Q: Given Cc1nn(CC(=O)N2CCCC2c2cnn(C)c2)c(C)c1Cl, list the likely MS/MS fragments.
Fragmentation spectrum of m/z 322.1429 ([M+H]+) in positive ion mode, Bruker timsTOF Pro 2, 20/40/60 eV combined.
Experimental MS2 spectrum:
M/Z,Int.
143.0374,100
240.0904,51
135.0920,51
322.1437,35
95.0611,19
94.0653,12
133.0763,8
77.0388,7
171.0323,7
108.0808,6
93.0575,6
80.0499,6
120.0686,5
116.0262,5
81.0573,4
107.0640,4
119.0611,4
102.0107,4
Ion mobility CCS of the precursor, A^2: 174.1
